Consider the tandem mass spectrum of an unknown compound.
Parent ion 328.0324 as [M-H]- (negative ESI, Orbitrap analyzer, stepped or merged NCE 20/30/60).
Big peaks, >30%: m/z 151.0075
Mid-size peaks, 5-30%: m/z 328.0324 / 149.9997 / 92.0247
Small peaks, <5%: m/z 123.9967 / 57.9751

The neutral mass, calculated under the [M-H]- assumption, is 328.0324 + 1.0073 = 329.0397 Da.
Tolerance 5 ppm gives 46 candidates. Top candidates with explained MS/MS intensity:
C11H9F2N5O3S +0.8 ppm, 100%
C8H14Cl2FN7S +1.3 ppm, 100%
C9H11F4N5S2 +1.4 ppm, 100%
C14H11N5OS2 -2.5 ppm, 100%
Candidates C14H11N5OS2 and C9H11F4N5S2 explain the spectrum equally; C14H11N5OS2 is correct (-2.5 ppm, RDBE 12).
The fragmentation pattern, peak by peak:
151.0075 C5H3N4S-, loss of C9H7NOS
149.9997 C5H2N4S-, loss of C9H8NOS
Confirmed: Cc1oc(-c2cccs2)nc1CSc1ncnc2nc[nH]c12 (C14H11N5OS2).
